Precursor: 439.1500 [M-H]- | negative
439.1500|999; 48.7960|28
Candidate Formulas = C22H19F3N6O (+0.1 ppm), C22H27F2O5P (+2.0 ppm), C17H29ClN2O9 (+2.5 ppm), C26H26ClFO3 (+4.1 ppm), C17H22F2N8O2S (+4.2 ppm); 117 CHNOPSFCl formulas within 5 ppm
Formula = C22H19F3N6O
Instrument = Orbitrap ID-X
Collision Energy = NCE 20%
